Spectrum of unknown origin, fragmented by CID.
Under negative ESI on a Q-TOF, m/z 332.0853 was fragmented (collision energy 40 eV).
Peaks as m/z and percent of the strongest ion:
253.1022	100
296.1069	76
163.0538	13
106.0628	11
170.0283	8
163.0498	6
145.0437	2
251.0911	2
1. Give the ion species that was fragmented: [M+Cl]-
2. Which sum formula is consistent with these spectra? C13H19N3O3S
3. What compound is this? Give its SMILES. Cc1ccc(S(=O)(=O)NC2CCCNC2)cc1C(N)=O
